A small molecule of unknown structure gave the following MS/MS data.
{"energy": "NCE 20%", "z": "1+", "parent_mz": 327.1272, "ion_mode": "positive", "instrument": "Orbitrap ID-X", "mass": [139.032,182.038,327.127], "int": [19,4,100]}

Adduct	[M+H]+
Formula	C17H18N4OS
Smiles	Cc1nc2sccn2c1C(=O)NN=Cc1ccc(C(C)C)cc1
